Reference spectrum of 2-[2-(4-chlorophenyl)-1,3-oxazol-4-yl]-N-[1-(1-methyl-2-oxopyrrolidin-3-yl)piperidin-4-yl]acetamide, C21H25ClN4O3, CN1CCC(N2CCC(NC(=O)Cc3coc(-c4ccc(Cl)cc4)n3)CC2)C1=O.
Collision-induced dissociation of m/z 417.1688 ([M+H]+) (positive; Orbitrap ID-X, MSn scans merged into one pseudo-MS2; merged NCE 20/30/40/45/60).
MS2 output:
**s (30-100%)** 181.1336; 137.0152; 127.0865; 220.0161; 58.0651; 110.0963; 99.0916; 98.0601; 102.0464; 75.0229
**m (5-30%)** 56.0495; 219.0321; 44.0495; 138.9944; 42.0339; 198.1600; 164.0261; 55.0178; 346.1314; 417.1687
